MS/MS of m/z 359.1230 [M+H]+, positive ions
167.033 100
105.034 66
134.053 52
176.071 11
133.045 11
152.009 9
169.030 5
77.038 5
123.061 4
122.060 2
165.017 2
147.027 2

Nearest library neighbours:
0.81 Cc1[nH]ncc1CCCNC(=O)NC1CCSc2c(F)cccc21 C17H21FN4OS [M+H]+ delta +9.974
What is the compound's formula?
C19H19FN2O2S
Fingerprint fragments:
105.034 = benzoyl, 77.038 = phenyl
Which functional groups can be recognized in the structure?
amide; thioether; benzene ring; aryl fluoride
Predicted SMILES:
O=C(CCNC(=O)c1ccccc1)NC1CCSc2c(F)cccc21
Instrument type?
Bruker timsTOF Pro 2
Which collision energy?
40 eV
Collision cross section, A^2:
190.4
